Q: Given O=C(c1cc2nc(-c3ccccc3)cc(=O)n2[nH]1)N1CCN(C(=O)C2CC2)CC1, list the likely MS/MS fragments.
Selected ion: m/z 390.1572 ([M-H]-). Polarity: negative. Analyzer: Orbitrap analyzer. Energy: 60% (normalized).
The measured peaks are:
STRONG (> 30 %): 65.014, 112.077 [C6H10NO-], 180.045, 209.059 [C12H7N3O-], 210.067 [C12H8N3O-] | MEDIUM (5–30 %): 41.998 [CNO-], 84.045 [C4H6NO-], 223.051 [C13H7N2O2-], 224.060, 250.075, 320.116, 322.132
